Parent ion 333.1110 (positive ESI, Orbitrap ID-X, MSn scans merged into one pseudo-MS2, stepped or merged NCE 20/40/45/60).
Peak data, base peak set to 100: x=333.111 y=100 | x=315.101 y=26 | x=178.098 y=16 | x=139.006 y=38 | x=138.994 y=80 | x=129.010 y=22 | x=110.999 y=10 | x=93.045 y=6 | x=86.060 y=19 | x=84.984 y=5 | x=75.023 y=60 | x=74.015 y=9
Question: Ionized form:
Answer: [M+H]+
Question: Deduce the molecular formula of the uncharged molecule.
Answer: C16H17ClN4O2
Question: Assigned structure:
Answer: O=C(NCc1nccc(N2CCOCC2)n1)c1ccccc1Cl
